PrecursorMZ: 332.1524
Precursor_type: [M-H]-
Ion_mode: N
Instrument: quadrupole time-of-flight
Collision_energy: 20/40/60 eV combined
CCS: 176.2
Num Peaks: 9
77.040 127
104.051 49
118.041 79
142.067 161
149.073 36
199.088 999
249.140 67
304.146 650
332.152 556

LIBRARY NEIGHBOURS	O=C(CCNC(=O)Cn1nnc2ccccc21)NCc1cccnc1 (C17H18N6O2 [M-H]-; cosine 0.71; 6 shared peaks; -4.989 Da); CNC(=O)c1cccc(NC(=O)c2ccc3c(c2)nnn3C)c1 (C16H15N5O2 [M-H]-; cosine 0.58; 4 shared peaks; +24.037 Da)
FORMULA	C19H19N5O
GROUPS	amide; benzene ring; indole
SMILES	c1ccc2c(c1)nnn2CC(=O)NCCCc1c[nH]c2ccccc12
